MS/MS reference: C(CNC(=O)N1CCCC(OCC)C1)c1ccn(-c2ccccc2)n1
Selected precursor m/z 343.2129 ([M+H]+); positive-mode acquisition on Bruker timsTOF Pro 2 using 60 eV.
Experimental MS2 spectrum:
- +++ (>30%): 171.093 91.055 84.081
- ++ (5-30%): 169.077 156.069 154.066 144.082 143.074 130.066 129.056 128.068 128.051 127.055 119.061 118.066 117.071 117.058 115.055 104.050 77.039
CCS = 179.6
